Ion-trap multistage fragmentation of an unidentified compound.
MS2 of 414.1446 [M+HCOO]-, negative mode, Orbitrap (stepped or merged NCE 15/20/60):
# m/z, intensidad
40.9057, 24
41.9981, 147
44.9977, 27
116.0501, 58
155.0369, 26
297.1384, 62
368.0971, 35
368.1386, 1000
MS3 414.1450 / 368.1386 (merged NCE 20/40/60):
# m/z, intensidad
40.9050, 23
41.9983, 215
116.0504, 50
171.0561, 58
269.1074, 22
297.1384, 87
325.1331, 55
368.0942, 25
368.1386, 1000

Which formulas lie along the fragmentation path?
C24H20N3O4-, minus CH2O2 gives C23H18N3O2-
Q: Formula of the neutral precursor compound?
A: C23H19N3O2
Q: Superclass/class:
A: Indoles
Q: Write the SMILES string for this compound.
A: O=C1NC(=O)C(c2cn3c4c(cccc24)CCC3)C1c1c[nH]c2ccccc12
Q: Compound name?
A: Tivantinib
